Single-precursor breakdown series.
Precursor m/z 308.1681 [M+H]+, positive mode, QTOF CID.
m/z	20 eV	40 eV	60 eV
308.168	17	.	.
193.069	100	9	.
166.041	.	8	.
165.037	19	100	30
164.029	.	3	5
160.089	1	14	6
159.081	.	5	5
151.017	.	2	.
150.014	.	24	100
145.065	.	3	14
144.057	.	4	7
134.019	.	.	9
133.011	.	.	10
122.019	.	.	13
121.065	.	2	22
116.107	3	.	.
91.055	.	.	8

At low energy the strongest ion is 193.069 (C11H13OS+), but at high energy 150.014 (C8H6OS+) outgrows it.
fragments	193.069 C11H13OS+, 165.037 C9H9OS+, 160.089 C11H12O+, 150.014 C8H6OS+, 145.065 C10H9O+, 122.019 C7H6S+, 121.065 C8H9O+
formula	C17H25NO2S
smiles	COc1ccc2c(c1)C(NCC1(CCO)CC1)CCCS2
